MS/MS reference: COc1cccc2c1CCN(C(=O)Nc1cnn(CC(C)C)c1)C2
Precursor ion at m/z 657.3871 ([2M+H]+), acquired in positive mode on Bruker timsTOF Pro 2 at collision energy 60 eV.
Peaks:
       mz Abundance     label
=============================
   79.054         2     C6H7+
  110.036        33  C4H4N3O+
  132.059         2    C9H8O+
  135.081        32   C9H11O+
  147.080        19  C10H11O+
  164.108        92 C10H14NO+
  166.098       100 C8H12N3O+
  167.095         7
  190.086        18 C11H12NO2+
  273.136         4 C14H17N4O2+
  329.197        25 C18H25N4O2+
Ion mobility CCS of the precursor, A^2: 273.0
